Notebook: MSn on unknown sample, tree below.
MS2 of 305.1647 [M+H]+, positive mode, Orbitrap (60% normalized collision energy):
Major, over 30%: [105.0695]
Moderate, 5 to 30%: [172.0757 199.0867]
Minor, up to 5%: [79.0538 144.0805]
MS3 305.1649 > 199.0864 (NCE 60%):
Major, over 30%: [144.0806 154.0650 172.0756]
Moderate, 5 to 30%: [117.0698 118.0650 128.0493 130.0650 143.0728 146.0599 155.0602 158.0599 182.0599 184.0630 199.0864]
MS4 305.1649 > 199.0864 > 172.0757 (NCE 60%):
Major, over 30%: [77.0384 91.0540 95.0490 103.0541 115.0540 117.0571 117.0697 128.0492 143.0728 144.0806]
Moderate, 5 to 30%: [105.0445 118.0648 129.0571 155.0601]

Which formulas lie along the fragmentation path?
C20H21N2O+ -(C8H10)-> C12H11N2O+ -(CHN)-> C11H10NO+
Formula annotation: C20H20N2O
Give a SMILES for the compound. Cc1ccc(CN2CCc3[nH]c4ccccc4c(=O)c3C2)cc1
